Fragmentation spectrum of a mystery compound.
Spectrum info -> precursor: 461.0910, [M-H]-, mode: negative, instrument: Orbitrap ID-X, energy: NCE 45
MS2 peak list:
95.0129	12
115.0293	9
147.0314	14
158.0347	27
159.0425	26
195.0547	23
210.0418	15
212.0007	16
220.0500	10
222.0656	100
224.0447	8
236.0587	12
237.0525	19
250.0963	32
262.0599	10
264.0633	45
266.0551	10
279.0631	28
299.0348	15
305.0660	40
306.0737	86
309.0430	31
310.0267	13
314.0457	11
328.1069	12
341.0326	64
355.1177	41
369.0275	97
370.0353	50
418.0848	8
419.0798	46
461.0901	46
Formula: C23H18N4O5S
Smiles: O=C1COc2ccc(S(=O)(=O)Nc3ccc4ncn(Cc5ccccc5)c(=O)c4c3)cc2N1
